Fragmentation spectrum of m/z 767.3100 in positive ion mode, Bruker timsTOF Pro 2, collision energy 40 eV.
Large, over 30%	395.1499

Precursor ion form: [2M+Na]+
Monoisotopic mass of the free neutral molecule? 372.1598
Best-fit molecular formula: C19H21FN4O3
